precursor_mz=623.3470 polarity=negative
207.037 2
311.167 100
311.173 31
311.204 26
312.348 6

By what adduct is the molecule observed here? [2M-H]-. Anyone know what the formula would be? C15H22F2N4O. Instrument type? Bruker timsTOF Pro 2. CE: 20 eV. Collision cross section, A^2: 242.2.
